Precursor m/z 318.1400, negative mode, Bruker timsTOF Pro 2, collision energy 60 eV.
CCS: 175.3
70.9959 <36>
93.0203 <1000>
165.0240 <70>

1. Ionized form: [M-H]-
2. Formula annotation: C15H21N5OS
3. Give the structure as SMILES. CC1CCCC(C)C1NC(=O)Cc1csc(-c2nnc[nH]2)n1
4. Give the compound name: N-(2,6-dimethylcyclohexyl)-2-[2-(4H-1,2,4-triazol-3-yl)-1,3-thiazol-4-yl]acetamide
